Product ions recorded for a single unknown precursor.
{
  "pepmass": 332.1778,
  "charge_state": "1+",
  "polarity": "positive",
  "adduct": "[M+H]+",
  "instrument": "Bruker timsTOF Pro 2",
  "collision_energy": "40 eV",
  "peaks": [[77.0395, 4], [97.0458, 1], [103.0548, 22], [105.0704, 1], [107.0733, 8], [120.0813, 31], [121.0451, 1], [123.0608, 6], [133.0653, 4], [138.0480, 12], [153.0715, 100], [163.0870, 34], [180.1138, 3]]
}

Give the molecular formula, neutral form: C18H22FN3O2
Predicted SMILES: COc1cccc(F)c1C(C)NC(=O)NCCc1ccc(C)nc1
